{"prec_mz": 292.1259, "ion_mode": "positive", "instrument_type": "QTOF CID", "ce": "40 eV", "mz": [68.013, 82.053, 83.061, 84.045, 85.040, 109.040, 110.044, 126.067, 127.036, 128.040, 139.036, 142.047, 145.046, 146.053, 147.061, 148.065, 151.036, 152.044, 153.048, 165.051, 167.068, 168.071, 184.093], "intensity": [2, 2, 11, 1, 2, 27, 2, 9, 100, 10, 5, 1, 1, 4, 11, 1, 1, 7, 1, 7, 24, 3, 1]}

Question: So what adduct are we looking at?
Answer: [M+H]+
Question: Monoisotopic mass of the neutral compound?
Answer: 291.1183
Question: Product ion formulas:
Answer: 167.068 C10H9F2+; 165.051 C10H7F2+; 152.044 C9H6F2+; 147.061 C10H8F+; 127.036 C7H5F2+; 126.067 C5H8N3O+; 109.040 C5H5N2O+; 83.061 C4H7N2+
Question: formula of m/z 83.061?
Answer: C4H7N2+
Question: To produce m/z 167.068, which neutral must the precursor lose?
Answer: C5H7N3O
Question: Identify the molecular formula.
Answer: C15H15F2N3O
Question: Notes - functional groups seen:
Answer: amide, benzene ring, pyrazole, aryl fluoride
Question: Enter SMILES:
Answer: Cc1[nH]ncc1C(=O)NC(c1cc(F)ccc1F)C1CC1
